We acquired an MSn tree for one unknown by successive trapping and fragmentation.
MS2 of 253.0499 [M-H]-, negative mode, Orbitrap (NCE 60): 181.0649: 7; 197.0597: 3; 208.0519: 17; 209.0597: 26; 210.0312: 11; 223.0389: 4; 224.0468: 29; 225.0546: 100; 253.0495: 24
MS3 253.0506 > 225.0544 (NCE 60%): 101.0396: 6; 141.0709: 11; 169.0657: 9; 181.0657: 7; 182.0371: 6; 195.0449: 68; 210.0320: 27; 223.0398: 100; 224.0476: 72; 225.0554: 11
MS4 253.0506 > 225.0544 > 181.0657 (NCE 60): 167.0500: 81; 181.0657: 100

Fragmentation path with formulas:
C15H9O4- -(CO)-> C14H9O3- -(CO2)-> C13H9O-
1. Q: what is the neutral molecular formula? C15H10O4
2. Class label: Benzenoids > Anthracenes
3. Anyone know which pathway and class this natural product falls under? Polyketides > Polycyclic aromatic polyketides > Anthraquinones and anthrones
4. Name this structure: Rubiadin
5. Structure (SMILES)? c1(O)cc2c(c(O)c1C)C(=O)c1ccccc1C2=O
6. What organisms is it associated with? Morinda citrifolia, Rubia tinctorum, Rubia cordifolia, Morinda elliptica and others
